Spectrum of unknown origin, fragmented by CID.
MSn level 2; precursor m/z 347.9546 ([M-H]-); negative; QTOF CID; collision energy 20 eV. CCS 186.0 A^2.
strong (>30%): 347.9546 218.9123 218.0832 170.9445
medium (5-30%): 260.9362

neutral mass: 348.9620
fragments: 218.9123 C6H4BrO2S-
formula: C11H12BrNO5S
rdbe: 6
groups: carboxylic acid; sulfonamide; benzene ring; morpholine; aryl bromide
smiles: O=C(O)C1COCCN1S(=O)(=O)c1cccc(Br)c1
